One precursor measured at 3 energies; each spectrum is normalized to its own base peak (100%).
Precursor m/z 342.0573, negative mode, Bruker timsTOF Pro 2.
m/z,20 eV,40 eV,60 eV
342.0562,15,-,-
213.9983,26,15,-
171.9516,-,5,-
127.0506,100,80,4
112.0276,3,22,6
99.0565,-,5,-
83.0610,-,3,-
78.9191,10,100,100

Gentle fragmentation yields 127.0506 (C5H7N2O2-) as the main ion, while stronger fragmentation makes 78.9191 (Br-) the main ion.
Q: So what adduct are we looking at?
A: [M-H]-
Q: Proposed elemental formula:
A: C12H18BrN5O2
Q: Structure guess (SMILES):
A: CNC(=O)C(C)NC(=O)c1nc(NC(C)C)ncc1Br
